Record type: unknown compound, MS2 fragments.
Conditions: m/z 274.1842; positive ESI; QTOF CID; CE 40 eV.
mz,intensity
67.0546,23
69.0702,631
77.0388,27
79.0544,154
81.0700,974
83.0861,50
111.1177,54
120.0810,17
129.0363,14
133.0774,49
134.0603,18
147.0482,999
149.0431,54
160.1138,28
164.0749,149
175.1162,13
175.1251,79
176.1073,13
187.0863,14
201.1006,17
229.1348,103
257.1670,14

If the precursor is [M+H]+, then M = 274.1842 - 1.0073 = 273.1769 Da.
formula_candidates=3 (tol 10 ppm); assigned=C14H27NO2S; error=+2.5 ppm; rdbe=2
Consistent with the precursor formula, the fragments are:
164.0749 C6H14NO2S+, loss of C8H14
147.0482 C6H11O2S+, loss of C8H17N
111.1177 C8H15+, loss of C6H13NO2S
83.0861 C6H11+, loss of C8H17NO2S
81.0700 C6H9+, loss of C8H19NO2S
79.0544 C6H7+, loss of C8H21NO2S
69.0702 C5H9+, loss of C9H19NO2S
Bond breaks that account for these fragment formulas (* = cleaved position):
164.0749 *NCC1CCS(=O)(=O)CC1
147.0482 *CC1CCS(=O)(=O)CC1
111.1177 *C1CCC(C)C(C)C1
The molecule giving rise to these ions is CC1CCC(NCC2CCS(=O)(=O)CC2)CC1C (C14H27NO2S).
Can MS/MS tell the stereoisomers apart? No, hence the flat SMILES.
